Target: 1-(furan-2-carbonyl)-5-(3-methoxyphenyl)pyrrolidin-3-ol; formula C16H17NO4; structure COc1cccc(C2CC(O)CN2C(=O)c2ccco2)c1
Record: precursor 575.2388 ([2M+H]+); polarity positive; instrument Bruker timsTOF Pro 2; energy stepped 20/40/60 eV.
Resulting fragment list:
strong (>30%): 288.124
medium (5-30%): 95.013 144.058 154.051 159.081
weak (<5%): 112.040 135.080
